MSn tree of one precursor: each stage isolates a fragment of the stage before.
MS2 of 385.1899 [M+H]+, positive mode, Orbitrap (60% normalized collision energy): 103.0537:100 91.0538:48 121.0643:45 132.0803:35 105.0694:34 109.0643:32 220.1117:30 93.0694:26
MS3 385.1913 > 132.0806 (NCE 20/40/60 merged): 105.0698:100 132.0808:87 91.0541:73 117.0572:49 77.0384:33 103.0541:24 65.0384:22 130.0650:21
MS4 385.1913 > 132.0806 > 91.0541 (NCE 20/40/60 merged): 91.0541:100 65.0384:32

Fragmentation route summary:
C25H25N2O2+ -(C16H15NO2)-> C9H10N+ -(C2H3N)-> C7H7+
{"formula": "C25H24N2O2", "smiles": "c1cccc(C(CNC(=O)COc2cccc(C)c2)c2c[nH]c3ccccc23)c1", "name": "N-[2-(1H-indol-3-yl)-2-phenylethyl]-2-(3-methylphenoxy)acetamide"}
